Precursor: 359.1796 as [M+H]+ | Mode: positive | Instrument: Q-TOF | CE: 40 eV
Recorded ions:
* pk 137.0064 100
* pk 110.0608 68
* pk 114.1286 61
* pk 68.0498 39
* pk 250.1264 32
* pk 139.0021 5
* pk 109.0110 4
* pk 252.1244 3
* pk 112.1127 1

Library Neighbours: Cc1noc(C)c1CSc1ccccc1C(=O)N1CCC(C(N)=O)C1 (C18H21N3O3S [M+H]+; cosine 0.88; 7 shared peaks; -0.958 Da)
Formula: C20H26N2O2S
Groups: amide, thioether, benzene ring, long alkyl chain
Smiles: Cc1noc(C)c1CSc1ccccc1C(=O)N1CCCCCCC1
